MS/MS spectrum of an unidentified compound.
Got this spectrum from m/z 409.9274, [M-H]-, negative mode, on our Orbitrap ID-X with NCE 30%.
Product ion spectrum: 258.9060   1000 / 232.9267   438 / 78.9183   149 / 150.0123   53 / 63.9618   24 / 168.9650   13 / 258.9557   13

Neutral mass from [M-H]-: 409.9274 + 1.0073 = 410.9347 Da.
Allowing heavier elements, C14H10BrN3O3S2 fits at 0.0 ppm (RDBE 11).
Breaking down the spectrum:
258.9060 C8H4BrO3S-, loss of C6H5N3S
232.9267 C7H6BrO2S-, loss of C7H3N3OS
78.9183 Br-, loss of C14H9N3O3S2; bromide
Putative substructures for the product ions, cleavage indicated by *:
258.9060 *C(=O)CS(=O)(=O)c1ccc(Br)cc1
232.9267 *CS(=O)(=O)c1ccc(Br)cc1
Our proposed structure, n1snc2c(NC(=O)CS(=O)(=O)c3ccc(Br)cc3)cccc12, matches the formula C14H10BrN3O3S2.
